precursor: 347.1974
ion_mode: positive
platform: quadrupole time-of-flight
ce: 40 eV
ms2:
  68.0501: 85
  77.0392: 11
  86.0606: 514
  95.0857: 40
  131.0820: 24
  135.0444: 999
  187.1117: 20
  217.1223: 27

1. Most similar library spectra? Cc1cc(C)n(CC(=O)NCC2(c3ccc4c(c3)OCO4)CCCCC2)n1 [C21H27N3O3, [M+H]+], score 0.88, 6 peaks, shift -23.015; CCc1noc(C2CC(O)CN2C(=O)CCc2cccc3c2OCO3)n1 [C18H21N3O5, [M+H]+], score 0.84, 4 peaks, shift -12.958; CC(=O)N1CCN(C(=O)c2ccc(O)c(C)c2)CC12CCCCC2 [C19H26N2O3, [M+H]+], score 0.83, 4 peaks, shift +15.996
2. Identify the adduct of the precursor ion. [M+H]+
3. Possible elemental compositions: C20H22N6 (-1.4 ppm), C19H26N2O4 (+2.5 ppm), C17H23FN6O (-4.7 ppm), C20H27FN2S (+6.4 ppm), C10H25F3N8S (+7.6 ppm); 39 CHNOPSFCl formulas within 10 ppm
4. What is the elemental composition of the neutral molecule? C19H26N2O4
5. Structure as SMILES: O=C(NCC1(c2ccc3c(c2)OCO3)CCCCC1)C1CC(O)CN1
